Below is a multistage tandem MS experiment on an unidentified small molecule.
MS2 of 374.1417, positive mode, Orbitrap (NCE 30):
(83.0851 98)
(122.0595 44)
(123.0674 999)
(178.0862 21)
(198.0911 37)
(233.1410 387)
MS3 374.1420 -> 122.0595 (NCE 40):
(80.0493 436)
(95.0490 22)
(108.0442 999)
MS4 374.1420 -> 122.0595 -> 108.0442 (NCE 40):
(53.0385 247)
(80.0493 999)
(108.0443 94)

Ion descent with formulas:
C20H24NO4S+ -(C13H16O3S)-> C7H8NO+ -(CH2)-> C6H6NO+
adduct: [M+H]+
formula: C20H23NO4S
smiles: c1cc(OC)ccc1N(C(=O)C1CCCCC1)S(=O)(=O)c1ccccc1
name: N-(cyclohexylcarbonyl)-N-(4-methoxyphenyl)benzenesulfonamide
